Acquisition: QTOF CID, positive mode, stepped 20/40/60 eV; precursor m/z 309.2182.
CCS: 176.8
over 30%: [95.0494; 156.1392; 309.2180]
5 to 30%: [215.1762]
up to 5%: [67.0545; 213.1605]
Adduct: [M+H]+
Formula: C17H28N2O3
Name: 2-[3-(hydroxymethyl)-3-propylpyrrolidin-1-yl]-N-methyl-N-[(5-methylfuran-2-yl)methyl]acetamide
Smiles: CCCC1(CO)CCN(CC(=O)N(C)Cc2ccc(C)o2)C1
